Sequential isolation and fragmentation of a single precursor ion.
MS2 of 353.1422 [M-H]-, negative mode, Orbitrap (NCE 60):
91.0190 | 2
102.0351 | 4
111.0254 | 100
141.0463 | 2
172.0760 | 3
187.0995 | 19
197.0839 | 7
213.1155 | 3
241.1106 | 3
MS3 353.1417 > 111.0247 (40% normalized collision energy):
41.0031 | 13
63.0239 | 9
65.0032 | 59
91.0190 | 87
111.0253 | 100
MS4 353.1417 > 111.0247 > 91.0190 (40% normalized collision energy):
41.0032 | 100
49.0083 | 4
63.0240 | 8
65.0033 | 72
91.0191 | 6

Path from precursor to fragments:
C19H18FN4O2- -(C13H14N4O)-> C6H4FO- -(FH)-> C6H3O-
FORMULA	C19H19FN4O2
SMILES	n1[nH]c(CC)nc1-c1ccccc1NC(=O)C(C)Oc1ccccc1F
